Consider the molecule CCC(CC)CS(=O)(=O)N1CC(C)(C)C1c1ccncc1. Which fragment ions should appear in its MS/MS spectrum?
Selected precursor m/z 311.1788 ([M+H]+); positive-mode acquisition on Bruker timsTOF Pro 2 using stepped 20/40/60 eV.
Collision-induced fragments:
above 30% of base peak: 311.180 79.042 105.045 161.108
5-30%: 80.049 255.116 107.061 147.092 134.097 93.058 119.061
below 5%: 133.077 118.065 146.084 106.066 144.081 145.078
Ion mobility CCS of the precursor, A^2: 181.0
